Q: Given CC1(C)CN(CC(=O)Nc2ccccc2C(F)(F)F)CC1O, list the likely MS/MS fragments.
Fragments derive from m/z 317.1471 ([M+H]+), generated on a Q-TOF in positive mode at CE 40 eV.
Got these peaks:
128.1074|100 C7H14NO+
110.0968|25 C7H12N+
130.1032|5
98.0967|4 C6H12N+
82.0653|3 C5H8N+
81.0700|2 C6H9+
154.0464|2 C8H6F2N+
CCS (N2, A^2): 172.0
